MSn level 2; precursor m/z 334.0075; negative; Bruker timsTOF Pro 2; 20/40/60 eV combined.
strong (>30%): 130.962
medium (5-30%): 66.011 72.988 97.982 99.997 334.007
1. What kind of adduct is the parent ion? [M-H]-
2. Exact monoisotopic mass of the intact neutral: 335.0147
3. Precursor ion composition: C12H8N5O3S2-
4. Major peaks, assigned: 99.997 C2H2N3S-, 97.982 C2N3S-
5. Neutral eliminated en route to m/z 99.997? C10H6N2O3S
6. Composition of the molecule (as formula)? C12H9N5O3S2
7. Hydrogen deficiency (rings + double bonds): 11
8. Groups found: aniline nitrogen; thioether; benzene ring
9. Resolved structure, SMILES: Nc1nnc(SCc2nc(-c3ccc4c(c3)OCO4)no2)s1
